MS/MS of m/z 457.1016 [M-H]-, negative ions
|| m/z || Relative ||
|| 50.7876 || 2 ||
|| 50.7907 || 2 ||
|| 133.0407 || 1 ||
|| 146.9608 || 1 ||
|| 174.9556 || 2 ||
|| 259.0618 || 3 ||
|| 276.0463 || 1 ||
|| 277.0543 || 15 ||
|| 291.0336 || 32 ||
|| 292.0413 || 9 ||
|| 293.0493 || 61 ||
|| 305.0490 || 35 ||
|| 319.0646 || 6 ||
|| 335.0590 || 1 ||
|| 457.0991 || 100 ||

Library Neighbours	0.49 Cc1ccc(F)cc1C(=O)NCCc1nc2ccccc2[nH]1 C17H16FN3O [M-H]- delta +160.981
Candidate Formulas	C21H22N4O4S2 (+1.4 ppm), C23H24Cl2N4S (-2.2 ppm), C13H24ClF4N4O5P (-4.4 ppm); 186 CHNOPSFCl formulas within 5 ppm
Formula	C21H22N4O4S2
Rdbe	13
Smiles	CC(C)(C)S(=O)(=O)c1cc2c(Nc3ccc4scnc4c3)ncnc2cc1OCCO
Name	RIP2 kinase inhibitor 1
Instrument	Orbitrap ID-X
Collision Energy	stepped or merged NCE 20/45/60
